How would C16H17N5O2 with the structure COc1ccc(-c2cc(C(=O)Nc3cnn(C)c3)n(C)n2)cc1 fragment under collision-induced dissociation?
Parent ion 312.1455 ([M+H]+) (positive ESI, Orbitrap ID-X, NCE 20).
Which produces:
strong (>30%): 312.146 [C16H18N5O2+]
medium (5-30%): 189.102 [C11H13N2O+]
